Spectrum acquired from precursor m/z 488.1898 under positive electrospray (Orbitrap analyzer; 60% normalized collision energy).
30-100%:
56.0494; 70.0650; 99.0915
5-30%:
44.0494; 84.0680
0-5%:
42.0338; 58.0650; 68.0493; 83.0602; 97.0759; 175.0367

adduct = [M+H]+
formula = C24H24F3N5O3
smiles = Cc1cc(-c2nc(CN3CCNCC3)no2)cc2c1C(=O)N(Cc1ccc(OC(F)(F)F)cc1)C2
